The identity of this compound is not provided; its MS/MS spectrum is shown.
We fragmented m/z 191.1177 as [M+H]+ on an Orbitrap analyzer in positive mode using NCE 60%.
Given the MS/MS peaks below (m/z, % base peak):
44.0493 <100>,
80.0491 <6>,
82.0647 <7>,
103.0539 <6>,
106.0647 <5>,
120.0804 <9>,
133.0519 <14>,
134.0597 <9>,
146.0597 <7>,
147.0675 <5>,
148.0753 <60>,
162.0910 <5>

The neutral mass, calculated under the [M+H]+ assumption, is 191.1177 - 1.0073 = 190.1104 Da.
C11H14N2O is the only composition matching at 5 ppm (delta -1.0 ppm, RDBE 6).
Fragments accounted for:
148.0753 C9H10NO+, loss of C2H5N
146.0597 C9H8NO+, loss of C2H7N
134.0597 C8H8NO+, loss of C3H7N
133.0519 C8H7NO+, loss of C3H8N
120.0804 C8H10N+, loss of C3H5NO
106.0647 C7H8N+, loss of C4H7NO
82.0647 C5H8N+, loss of C6H7NO
80.0491 C5H6N+, loss of C6H9NO
44.0493 C2H6N+, loss of C9H9NO
Proposed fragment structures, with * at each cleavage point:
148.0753 *C1CC(*)c2cccc(=O)n2C1
146.0597 *C1CC(*)c2cccc(=O)n2C1
82.0647 *C1CNCC(*)C1
80.0491 *C1CNCC(*)C1
Compound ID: Cytisine; molecular formula C11H14N2O; SMILES O=c1cccc2n1CC1CNCC2C1
Predicted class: Cytisine and derivatives
Source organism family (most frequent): Fabaceae
